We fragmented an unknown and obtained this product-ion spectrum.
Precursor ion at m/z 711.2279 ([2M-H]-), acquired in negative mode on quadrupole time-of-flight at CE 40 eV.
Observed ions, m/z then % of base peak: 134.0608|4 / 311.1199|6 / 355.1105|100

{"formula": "C19H17FN2O4", "smiles": "CN(C(=O)c1cccc(C(=O)O)c1)C1CCN(c2ccccc2F)C1=O", "name": "3-{[1-(2-fluorophenyl)-2-oxopyrrolidin-3-yl](methyl)carbamoyl}benzoic acid"}
